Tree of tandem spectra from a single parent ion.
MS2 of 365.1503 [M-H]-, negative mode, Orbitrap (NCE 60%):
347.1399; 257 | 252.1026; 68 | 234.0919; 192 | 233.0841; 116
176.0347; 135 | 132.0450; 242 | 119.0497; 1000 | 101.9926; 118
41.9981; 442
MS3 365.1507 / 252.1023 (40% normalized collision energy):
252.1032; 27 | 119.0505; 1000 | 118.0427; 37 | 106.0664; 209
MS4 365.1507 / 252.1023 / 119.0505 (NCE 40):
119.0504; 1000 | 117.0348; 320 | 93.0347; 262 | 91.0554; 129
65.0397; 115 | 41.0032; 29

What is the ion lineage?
C21H21N2O4-, minus C5H7NO2 gives C16H14NO2-, minus C8H7NO gives C8H7O-
1. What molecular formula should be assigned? C21H22N2O4
2. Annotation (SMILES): Cc1c(NC(=O)c2ccc3c(c2)CCO3)cccc1C(=O)N1CCOCC1
